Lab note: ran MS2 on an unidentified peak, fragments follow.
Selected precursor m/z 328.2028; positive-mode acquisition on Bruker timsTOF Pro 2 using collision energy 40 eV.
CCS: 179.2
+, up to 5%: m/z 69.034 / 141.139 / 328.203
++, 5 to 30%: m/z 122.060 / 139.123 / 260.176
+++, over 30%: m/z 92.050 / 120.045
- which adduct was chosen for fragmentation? [M+H]+
- what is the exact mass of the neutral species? 327.1947
- Determine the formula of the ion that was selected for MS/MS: C19H26N3O2+
- What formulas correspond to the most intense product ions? 260.176 C15H22N3O+, 120.045 C7H6NO+, 92.050 C6H6N+
- Formula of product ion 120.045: C7H6NO+
- The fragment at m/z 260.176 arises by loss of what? C4H4O
- Determine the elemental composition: C19H25N3O2
- Propose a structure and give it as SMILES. Cc1ncccc1C(=O)N1CCC2CN(C(=O)C3CC3)CC2CC1
